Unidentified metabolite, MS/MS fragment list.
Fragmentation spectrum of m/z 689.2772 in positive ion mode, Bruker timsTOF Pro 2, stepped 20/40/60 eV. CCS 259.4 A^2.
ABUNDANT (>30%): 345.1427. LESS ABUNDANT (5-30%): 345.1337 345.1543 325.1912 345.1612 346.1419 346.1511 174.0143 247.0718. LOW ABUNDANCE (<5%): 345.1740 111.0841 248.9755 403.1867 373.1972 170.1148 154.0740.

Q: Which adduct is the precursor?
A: [2M+H]+
Q: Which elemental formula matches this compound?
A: C16H19F3N2O3
Q: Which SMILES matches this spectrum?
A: O=C(c1ccncc1C(F)(F)F)N1CCOCC2(CCOCC2)C1
